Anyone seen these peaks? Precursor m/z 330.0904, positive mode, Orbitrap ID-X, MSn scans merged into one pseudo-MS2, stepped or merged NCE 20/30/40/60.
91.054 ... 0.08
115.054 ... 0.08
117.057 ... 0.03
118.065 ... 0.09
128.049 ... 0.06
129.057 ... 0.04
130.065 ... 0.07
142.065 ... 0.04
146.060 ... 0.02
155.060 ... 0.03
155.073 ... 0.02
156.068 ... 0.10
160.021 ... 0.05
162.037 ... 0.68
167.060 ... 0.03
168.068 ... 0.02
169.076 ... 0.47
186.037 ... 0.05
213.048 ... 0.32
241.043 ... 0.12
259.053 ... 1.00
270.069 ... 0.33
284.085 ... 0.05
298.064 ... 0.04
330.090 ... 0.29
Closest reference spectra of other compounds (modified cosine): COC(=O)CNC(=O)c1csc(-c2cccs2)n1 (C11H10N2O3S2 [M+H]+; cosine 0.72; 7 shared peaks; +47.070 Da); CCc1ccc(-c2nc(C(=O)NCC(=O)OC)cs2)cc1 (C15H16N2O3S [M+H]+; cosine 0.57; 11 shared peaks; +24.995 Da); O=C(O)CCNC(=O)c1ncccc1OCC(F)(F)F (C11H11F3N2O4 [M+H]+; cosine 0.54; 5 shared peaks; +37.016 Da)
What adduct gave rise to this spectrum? [M+H]+
Possible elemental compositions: C16H15N3O3S (-0.9 ppm), C9H12FN9O2S (+3.8 ppm), C10H17ClF5NO3 (+4.3 ppm); 37 CHNOPSFCl formulas within 5 ppm
Best-fit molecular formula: C16H15N3O3S
Compound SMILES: COC(=O)CNC(=O)c1csc(-c2cc3ccccc3n2C)n1
